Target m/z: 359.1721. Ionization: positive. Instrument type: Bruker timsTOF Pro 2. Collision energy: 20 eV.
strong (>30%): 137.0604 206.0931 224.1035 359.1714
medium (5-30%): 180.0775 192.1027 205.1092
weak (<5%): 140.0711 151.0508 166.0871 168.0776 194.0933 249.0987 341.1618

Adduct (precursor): [M+H]+
Formula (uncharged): C18H22N4O4
Annotation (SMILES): C1C(c2nc(C)no2)CC(=O)N1C1CN(C(=O)c2occc2C(C)C)C1
